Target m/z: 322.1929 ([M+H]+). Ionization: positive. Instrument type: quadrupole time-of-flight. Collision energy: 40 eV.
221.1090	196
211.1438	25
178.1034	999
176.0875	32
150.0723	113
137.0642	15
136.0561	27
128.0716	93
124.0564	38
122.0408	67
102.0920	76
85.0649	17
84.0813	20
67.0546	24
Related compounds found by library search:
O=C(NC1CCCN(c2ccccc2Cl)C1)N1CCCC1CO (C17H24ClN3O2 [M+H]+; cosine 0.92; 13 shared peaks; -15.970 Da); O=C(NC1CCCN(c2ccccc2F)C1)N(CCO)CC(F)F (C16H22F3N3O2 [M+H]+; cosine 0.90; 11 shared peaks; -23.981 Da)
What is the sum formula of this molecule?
C17H24FN3O2
What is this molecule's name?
N-[1-(2-fluorophenyl)piperidin-3-yl]-3-(hydroxymethyl)pyrrolidine-1-carboxamide
Structure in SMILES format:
O=C(NC1CCCN(c2ccccc2F)C1)N1CCC(CO)C1
